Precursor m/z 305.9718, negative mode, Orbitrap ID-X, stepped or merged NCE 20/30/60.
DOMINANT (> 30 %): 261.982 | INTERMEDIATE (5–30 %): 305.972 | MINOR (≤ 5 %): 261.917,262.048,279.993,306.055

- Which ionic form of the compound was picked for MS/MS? [M-H]-
- If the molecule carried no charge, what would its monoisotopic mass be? 306.9803
- What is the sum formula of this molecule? C14H7Cl2NO3
- What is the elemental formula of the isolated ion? C14H6Cl2NO3-
- How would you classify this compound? Azoles / Oxazoles
- Notes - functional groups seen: carboxylic acid, benzene ring, aryl chloride
- Structure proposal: OC(=O)c1ccc2nc(-c3cc(Cl)cc(Cl)c3)oc2c1
- Compound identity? Tafamidis
